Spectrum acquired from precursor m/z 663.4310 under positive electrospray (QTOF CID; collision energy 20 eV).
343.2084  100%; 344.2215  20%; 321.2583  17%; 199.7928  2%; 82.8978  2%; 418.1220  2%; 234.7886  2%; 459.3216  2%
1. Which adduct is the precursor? [2M+Na]+
2. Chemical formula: C17H28N4O2
3. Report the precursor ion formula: C34H56N8NaO4+
